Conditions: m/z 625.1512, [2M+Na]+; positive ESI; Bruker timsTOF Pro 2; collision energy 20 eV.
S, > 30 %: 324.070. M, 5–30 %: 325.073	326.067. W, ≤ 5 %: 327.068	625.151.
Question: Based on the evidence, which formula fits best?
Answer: C13H19NO3S2
Question: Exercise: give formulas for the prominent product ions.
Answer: 324.070 C13H19NNaO3S2+
